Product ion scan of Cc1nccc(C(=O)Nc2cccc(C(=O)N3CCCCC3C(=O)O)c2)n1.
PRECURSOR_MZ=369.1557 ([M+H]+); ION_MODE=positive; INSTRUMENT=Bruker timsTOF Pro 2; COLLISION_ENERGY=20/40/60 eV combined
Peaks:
mass = np.array([84.0816, 90.0348, 93.0456, 116.0506, 143.0615, 146.0253, 171.0562, 184.0879, 212.0829, 240.0775, 323.1511, 369.1566])
y = np.array([26, 20, 71, 40, 45, 81, 127, 75, 56, 999, 65, 64])
annotation = ["C5H10N+", "C6H4N+", "C5H5N2+", "C8H6N+", "C9H7N2+", "C8H4NO2+", "C10H7N2O+", "C11H10N3+", "C12H10N3O+", "C13H10N3O2+", "C18H19N4O2+", "C19H21N4O4+"]
CCS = 193.3
